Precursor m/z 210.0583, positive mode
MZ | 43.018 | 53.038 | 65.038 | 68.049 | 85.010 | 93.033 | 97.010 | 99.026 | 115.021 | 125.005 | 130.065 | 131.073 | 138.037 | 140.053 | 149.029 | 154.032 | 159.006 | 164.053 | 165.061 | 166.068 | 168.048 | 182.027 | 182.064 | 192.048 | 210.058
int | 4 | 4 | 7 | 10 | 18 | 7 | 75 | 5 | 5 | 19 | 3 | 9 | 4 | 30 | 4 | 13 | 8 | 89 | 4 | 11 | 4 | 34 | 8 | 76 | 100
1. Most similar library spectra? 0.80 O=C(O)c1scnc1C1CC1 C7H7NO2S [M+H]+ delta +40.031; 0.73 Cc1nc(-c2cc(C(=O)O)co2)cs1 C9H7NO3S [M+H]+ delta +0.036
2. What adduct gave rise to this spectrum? [M+H]+
3. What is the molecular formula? C10H11NO2S
4. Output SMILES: O=C(O)c1sc(C2CC2)nc1C1CC1
5. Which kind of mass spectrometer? Orbitrap ID-X
6. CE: NCE 30
